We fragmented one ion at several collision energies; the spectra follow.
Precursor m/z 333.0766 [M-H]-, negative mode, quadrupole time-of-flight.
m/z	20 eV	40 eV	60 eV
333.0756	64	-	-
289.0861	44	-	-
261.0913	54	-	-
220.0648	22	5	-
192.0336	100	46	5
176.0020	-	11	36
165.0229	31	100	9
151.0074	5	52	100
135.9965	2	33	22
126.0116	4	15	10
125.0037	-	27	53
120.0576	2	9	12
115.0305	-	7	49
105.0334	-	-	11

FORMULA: C15H15ClN4O3
SMILES: C(=O)(O)CN(C(=O)c1nn(-c2cccc(Cl)c2)nc1C)C1CC1
